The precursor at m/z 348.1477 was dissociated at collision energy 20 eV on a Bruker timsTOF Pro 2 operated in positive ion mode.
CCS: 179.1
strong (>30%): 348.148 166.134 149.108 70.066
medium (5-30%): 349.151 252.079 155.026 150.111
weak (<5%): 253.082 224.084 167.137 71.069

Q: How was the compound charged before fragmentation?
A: [M+H]+
Q: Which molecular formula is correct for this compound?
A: C18H22ClN3O2
Q: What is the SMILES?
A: COc1cccc(Cl)c1CC(=O)N1CCCC1c1cnn(C)c1C
Q: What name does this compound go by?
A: 2-(2-chloro-6-methoxyphenyl)-1-[2-(1,5-dimethyl-1H-pyrazol-4-yl)pyrrolidin-1-yl]ethan-1-one
